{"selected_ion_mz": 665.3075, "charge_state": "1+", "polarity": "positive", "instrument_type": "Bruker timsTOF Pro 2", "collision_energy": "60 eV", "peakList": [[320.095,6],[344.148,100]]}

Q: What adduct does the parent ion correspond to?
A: [2M+Na]+
Q: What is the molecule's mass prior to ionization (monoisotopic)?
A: 321.1590
Q: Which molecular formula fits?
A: C18H19N5O
Q: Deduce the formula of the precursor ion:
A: C36H38N10NaO2+
